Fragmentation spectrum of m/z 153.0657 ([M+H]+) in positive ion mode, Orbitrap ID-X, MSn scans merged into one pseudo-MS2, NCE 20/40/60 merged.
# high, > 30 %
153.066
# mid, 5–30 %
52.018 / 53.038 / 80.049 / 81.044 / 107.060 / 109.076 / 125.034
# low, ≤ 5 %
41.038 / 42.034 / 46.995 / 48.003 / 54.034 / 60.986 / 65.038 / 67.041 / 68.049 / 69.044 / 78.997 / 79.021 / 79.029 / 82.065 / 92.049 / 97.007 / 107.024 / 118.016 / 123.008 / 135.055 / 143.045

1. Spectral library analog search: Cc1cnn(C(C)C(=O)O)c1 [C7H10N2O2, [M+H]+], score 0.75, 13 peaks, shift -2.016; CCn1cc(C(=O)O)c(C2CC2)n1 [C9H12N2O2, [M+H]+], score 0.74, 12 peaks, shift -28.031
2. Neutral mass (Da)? 152.0586
3. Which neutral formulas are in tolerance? C7H8N2O2 (-1.0 ppm)
4. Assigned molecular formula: C7H8N2O2
5. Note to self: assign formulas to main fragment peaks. 109.076 C6H9N2+; 107.060 C6H7N2+; 81.044 C4H5N2+
6. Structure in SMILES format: O=C(O)c1cnc2n1CCC2
